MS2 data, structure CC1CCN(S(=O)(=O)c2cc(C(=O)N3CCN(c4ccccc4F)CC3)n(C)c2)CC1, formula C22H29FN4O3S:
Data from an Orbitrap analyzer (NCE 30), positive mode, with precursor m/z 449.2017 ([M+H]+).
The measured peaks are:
≤ 5 %: 108.044 179.097 243.093 284.107 350.097
5–30 %: 98.096 124.039 172.006 207.093 286.135 449.201
> 30 %: 269.095
